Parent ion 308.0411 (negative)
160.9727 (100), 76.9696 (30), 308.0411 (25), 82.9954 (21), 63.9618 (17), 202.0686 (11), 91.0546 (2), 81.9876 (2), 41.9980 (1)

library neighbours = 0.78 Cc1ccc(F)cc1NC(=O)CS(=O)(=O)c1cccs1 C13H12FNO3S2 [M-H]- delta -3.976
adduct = [M-H]-
formula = C14H15NO3S2
fragments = 82.9954 C4H3S-, 76.9696 CHO2S-, 63.9618 O2S-
smiles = c1ccc(CCNC(=O)CS(=O)(=O)c2cccs2)cc1
instrument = Orbitrap ID-X
collision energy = merged NCE 20/30/60
